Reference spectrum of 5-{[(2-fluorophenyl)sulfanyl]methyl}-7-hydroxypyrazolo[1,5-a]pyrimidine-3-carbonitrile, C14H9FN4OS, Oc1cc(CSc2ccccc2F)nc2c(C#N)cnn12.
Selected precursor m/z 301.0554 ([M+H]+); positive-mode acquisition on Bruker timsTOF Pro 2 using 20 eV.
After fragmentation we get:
<pre>
(141.0179,41)
(145.0511,193)
(173.0465,32)
(174.0543,609)
(205.0172,34)
(259.0453,64)
(273.0583,20)
(301.0559,999)
</pre>
CCS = 164.4
